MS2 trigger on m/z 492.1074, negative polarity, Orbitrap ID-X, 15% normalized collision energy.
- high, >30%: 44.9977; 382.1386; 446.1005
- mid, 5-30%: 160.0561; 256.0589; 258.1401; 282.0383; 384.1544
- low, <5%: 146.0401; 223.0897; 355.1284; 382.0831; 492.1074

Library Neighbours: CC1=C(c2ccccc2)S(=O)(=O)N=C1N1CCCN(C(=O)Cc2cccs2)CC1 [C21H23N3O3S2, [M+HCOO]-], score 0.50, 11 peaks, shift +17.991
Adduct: [M+HCOO]-
Candidate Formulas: C15H27ClF5NO2S2 (0.0 ppm), C29H18FNOS (-0.3 ppm), C21H22FN3O3S2 (+1.2 ppm), C16H23ClF4N3O3P (-2.2 ppm), C13H21N9O5S2 (-3.4 ppm); 138 CHNOPSFCl formulas within 5 ppm
Formula: C21H22FN3O3S2
Fragments: 446.1005 C21H21FN3O3S2-; 384.1544 C21H23FN3OS-; 382.1386 C21H21FN3OS-; 355.1284 C20H20FN2OS-; 258.1401 C15H17FN3-; 256.0589 C10H14N3OS2-
Neutral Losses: CH2O2 (formic acid from the adduct) to 446.1005
Groups: amide; sulfonamide; benzene ring; thiophene; aryl fluoride
Name: 1-{4-[5-(4-FLUOROPHENYL)-4-METHYL-1,1-DIOXIDO-3-ISOTHIAZOLYL]-1,4-DIAZEPAN-1-YL}-2-(3-THIENYL)ETHANONE
Smiles: CC1=C(c2ccc(F)cc2)S(=O)(=O)N=C1N1CCCN(C(=O)Cc2ccsc2)CC1
